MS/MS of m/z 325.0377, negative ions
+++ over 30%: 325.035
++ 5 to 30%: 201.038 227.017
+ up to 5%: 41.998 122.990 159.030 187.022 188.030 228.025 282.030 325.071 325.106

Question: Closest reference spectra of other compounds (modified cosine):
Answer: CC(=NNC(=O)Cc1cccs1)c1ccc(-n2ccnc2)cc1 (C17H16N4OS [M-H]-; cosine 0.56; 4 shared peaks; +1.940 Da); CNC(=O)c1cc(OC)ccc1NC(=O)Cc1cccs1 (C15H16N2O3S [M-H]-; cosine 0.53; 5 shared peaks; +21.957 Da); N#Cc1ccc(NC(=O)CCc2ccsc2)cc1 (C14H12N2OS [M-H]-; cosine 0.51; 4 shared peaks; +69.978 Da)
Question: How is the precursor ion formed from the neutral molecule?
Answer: [M-H]-
Question: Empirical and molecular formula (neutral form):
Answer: C13H9F3N4OS
Question: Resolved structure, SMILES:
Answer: O=C(Cc1cccs1)Nc1cnc2cc(C(F)(F)F)nn2c1
Question: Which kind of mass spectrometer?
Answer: Orbitrap ID-X
Question: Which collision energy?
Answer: 20% (normalized)
